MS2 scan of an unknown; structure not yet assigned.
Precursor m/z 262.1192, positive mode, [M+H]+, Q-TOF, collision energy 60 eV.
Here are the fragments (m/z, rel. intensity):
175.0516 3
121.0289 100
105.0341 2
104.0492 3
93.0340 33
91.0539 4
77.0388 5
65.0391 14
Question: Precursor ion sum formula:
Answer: C13H16N3O3+
Question: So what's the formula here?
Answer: C13H15N3O3
Question: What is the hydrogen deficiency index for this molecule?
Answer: 8
Question: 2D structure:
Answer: CCCNC(=O)COc1ccccc1-c1nnco1
Question: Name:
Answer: 2-[2-(1,3,4-oxadiazol-2-yl)phenoxy]-N-propylacetamide
